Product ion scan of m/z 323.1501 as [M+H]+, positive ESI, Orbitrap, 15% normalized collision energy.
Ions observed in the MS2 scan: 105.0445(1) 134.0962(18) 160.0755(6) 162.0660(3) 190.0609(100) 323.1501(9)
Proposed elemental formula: C18H18N4O2
Structure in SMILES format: c1ccc2c(c1)N(C(=O)c1cccn1Cc1noc(C)n1)C(C)C2
Proposed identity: 2-METHYL-1-{1-[(5-METHYL-1,2,4-OXADIAZOL-3-YL)METHYL]-1H-PYRROLE-2-CARBONYL}-2,3-DIHYDRO-1H-INDOLE
